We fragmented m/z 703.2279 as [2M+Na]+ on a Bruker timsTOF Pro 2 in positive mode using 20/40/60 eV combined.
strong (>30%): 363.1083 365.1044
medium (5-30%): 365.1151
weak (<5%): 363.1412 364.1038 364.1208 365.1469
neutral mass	340.1190
formula	C16H21ClN2O4
